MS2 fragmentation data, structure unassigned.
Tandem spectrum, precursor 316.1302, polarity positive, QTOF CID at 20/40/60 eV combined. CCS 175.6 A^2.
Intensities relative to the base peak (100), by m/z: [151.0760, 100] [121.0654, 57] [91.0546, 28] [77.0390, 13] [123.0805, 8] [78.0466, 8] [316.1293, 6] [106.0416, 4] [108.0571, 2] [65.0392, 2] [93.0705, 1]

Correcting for [M+H]+, the parent compound comes out at 316.1302 - 1.0073 = 315.1229 Da.
Of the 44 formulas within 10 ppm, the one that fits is C16H17N3O4 (+3.2 ppm, RDBE 10).
Breaking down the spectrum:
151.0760 C9H11O2+, loss of C7H7N3O2
123.0805 C8H11O+, loss of C8H7N3O3
121.0654 C8H9O+, loss of C8H9N3O3
106.0416 C5H4N3+, loss of C11H14O4
91.0546 C7H7+, loss of C9H11N3O4; benzyl/tropylium
78.0466 C6H6+, loss of C10H12N3O4
77.0390 C6H5+, loss of C10H13N3O4; phenyl
Matched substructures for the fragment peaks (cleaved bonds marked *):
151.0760 *Cc1cc(OC)ccc1OC
The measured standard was N-[(2,5-dimethoxyphenyl)methyl]-5-(2-methylfuran-3-yl)-1,3,4-oxadiazol-2-amine (C16H17N3O4), SMILES N(Cc1cc(OC)ccc1OC)c1nnc(-c2ccoc2C)o1.
